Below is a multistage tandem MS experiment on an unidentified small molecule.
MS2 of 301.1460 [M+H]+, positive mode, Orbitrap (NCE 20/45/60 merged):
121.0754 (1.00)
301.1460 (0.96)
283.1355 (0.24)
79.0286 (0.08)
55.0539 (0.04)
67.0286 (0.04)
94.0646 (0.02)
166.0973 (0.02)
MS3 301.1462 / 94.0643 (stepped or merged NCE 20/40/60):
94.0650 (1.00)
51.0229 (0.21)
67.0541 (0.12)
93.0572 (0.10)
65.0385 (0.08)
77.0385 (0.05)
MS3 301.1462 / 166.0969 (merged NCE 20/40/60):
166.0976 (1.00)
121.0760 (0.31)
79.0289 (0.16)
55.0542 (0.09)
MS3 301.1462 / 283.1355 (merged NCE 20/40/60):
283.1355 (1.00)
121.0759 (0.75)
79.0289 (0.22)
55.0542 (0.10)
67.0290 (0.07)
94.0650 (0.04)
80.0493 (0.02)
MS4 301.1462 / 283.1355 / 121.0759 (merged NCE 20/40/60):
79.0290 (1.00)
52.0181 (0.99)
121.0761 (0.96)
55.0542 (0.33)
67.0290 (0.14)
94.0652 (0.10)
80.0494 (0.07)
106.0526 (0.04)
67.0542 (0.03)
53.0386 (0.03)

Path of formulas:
C16H18FN4O+, minus H2O gives C16H16FN4+
Which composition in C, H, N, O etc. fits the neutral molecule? C16H17FN4O. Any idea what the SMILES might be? Cc1ccc(NC(=O)c2cc(N3CCCC3)ncn2)cc1F.
